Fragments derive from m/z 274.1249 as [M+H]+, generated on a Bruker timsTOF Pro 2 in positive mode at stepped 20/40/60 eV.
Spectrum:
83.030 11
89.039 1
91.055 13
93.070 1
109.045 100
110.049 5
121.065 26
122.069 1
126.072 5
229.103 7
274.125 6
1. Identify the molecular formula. C16H16FNO2
2. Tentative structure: c1ccc(CC(=O)NCc2ccc(F)cc2)c(OC)c1
